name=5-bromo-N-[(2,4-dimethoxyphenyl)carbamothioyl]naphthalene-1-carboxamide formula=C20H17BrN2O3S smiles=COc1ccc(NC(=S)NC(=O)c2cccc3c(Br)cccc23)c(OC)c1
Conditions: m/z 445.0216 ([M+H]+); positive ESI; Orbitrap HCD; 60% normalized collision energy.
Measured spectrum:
+++ (above 30% of base peak):
128.061 [C10H8+],204.963,232.958
++ (5-30%):
126.045,139.061 [C7H9NO2+],181.017,222.973
